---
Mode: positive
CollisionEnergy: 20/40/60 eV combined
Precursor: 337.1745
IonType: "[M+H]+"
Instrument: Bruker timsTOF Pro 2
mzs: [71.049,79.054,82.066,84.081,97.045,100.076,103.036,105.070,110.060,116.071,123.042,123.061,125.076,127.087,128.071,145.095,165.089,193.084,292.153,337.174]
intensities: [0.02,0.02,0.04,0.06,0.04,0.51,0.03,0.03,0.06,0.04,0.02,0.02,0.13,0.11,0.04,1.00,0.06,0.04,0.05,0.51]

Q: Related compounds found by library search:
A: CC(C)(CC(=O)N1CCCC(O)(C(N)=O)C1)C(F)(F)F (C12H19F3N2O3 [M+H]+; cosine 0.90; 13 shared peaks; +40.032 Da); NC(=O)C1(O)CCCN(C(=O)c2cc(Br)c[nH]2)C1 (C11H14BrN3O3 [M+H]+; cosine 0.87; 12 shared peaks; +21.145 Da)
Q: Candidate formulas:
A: C15H23F3N2O3 (+3.4 ppm), C10H24ClF3N6O (+6.0 ppm), C15H29FN2OS2 (-9.8 ppm); 42 CHNOPSFCl formulas within 10 ppm
Q: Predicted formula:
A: C15H23F3N2O3
Q: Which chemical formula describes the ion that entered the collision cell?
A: C15H24F3N2O3+
Q: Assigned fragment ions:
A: 165.089 C8H12F3+; 127.087 C6H11N2O+; 125.076 C8H10F+; 100.076 C5H10NO+; 84.081 C5H10N+
Q: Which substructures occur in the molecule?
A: amide, alcohol, piperidine, trifluoromethyl
Q: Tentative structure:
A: NC(=O)C1(O)CCCN(C(=O)CC2CCC(C(F)(F)F)CC2)C1
